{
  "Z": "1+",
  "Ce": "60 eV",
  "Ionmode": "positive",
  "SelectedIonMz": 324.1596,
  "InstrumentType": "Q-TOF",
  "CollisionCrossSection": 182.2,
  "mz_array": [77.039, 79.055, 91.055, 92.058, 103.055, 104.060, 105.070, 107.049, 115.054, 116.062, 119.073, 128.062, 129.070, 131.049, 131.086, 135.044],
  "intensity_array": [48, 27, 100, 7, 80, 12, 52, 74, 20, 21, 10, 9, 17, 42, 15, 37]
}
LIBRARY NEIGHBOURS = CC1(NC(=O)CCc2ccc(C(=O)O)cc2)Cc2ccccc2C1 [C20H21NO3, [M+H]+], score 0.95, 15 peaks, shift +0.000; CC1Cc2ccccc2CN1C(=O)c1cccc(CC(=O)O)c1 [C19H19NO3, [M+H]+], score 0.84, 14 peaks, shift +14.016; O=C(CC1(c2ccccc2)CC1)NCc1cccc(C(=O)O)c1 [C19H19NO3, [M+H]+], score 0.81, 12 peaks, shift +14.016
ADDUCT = [M+H]+
FORMULA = C20H21NO3
SMILES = O=C(O)c1ccc(CCC(=O)N2CCC(c3ccccc3)C2)cc1
